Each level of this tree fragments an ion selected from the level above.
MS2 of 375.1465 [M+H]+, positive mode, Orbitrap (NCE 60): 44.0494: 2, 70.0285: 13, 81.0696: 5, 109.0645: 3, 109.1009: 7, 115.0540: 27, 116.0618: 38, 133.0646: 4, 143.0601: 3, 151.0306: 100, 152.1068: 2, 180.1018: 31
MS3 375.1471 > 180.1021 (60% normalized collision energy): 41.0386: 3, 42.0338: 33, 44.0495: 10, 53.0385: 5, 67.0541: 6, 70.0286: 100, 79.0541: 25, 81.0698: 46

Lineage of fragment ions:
C20H24ClN2O3+ -(C10H10ClNO)-> C10H14NO2+
{"formula": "C20H23ClN2O3", "smiles": "CC(C(=O)NC1CCc2cc(Cl)ccc21)N1C(=O)C2CCCCC2C1=O"}
